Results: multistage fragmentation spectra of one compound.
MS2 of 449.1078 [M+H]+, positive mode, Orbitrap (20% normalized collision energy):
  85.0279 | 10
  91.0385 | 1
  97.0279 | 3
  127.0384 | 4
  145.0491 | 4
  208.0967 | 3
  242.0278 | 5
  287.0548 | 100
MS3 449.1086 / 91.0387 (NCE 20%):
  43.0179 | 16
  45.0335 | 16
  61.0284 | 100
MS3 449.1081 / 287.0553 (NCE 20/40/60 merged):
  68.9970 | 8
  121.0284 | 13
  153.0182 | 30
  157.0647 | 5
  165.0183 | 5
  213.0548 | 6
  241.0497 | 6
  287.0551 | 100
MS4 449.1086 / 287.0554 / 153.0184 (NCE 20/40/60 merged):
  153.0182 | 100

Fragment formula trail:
C21H21O11+, minus C18H14O8 gives C3H7O3+
C21H21O11+, minus C6H10O5 gives C15H11O6+
Question: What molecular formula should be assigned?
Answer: C21H20O11
Question: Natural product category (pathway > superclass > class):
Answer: Shikimates and Phenylpropanoids / Flavonoids
Question: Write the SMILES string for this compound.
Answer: O=c1c(OC2OC(CO)C(O)C(O)C2O)c(-c2ccc(O)cc2)oc2cc(O)cc(O)c12
Question: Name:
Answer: Astragalin
Question: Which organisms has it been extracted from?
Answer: Camellia sinensis, Phaseolus vulgaris, Ginkgo biloba and 534 more
